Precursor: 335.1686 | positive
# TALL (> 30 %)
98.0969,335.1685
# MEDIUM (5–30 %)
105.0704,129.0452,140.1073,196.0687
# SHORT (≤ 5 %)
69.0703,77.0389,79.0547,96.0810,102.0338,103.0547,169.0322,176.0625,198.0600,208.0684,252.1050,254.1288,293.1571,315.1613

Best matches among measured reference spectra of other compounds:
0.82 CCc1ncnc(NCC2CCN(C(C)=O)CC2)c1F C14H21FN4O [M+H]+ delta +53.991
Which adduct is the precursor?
[M+H]+
Which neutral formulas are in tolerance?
C17H20F2N4O (+2.4 ppm), C10H17F3N10 (+7.0 ppm), C19H23FO4 (+9.8 ppm); 38 CHNOPSFCl formulas within 10 ppm
Elemental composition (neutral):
C17H20F2N4O
Parent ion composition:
C17H21F2N4O+
Fragment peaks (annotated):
196.0687 C9H8F2N3+; 140.1073 C8H14NO+; 129.0452 C8H5N2+; 98.0969 C6H12N+; 96.0810 C6H10N+
functional_groups:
amide, benzene ring, piperidine, pyrimidine
Compound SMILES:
CC(=O)N1CCC(CNc2nc(C(F)F)nc3ccccc23)CC1
Which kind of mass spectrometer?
Bruker timsTOF Pro 2
CE:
stepped 20/40/60 eV
Collision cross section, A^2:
176.6
